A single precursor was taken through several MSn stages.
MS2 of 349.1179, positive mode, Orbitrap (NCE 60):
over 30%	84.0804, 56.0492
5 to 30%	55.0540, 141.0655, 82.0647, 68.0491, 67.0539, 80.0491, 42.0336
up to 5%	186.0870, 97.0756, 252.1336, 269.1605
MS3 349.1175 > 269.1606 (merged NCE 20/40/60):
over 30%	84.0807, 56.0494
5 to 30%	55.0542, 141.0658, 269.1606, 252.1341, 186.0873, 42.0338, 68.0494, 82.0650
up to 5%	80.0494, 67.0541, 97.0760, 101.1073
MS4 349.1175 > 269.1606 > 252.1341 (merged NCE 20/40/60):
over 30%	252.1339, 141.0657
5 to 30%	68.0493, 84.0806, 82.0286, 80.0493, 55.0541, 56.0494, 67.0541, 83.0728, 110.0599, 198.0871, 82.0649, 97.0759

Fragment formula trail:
C12H21N4O6S+ -(O3S)-> C12H21N4O3+ -(H3N)-> C12H18N3O3+
{"adduct": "[M+H]+", "formula": "C12H20N4O6S", "smiles": "O=C(NC1CCNCC1)C1CCC2CN1C(=O)N2OS(=O)(=O)O", "name": "Relebactam"}
